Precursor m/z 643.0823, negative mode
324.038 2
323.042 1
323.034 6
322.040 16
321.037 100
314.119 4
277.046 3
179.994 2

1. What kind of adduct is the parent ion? [2M-H]-
2. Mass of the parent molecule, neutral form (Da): 322.0446
3. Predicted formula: C14H14N2O3S2
4. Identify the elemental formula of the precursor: C28H27N4O6S4-
5. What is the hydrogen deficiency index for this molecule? 9
6. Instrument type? Bruker timsTOF Pro 2
7. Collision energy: 20 eV
8. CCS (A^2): 233.1
